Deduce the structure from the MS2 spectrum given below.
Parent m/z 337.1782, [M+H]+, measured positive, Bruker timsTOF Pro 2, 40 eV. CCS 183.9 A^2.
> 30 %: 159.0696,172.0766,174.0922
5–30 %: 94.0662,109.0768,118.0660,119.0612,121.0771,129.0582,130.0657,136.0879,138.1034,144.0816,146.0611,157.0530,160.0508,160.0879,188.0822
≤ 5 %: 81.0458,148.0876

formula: C18H20N6O
smiles: CCc1ccccc1-n1cc(C(=O)N2CCC(c3ccn[nH]3)C2)nn1
